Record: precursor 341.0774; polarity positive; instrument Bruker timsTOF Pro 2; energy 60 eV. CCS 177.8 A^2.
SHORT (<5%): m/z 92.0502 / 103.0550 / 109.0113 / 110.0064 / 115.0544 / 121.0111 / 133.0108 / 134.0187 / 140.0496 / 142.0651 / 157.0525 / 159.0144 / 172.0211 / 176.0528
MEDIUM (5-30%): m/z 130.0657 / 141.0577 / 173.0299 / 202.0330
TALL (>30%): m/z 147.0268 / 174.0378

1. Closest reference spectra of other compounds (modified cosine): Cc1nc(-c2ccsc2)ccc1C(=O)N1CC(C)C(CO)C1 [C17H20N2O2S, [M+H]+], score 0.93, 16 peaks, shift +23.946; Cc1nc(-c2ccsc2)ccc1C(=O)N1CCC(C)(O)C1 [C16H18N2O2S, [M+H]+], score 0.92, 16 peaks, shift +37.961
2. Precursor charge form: [M+H]+
3. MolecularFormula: C15H14F2N2O3S
4. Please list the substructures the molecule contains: carboxylic acid, amide, pyridine, thiophene
5. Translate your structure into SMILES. Cc1nc(-c2cccs2)ccc1C(=O)NC(CC(F)F)C(=O)O
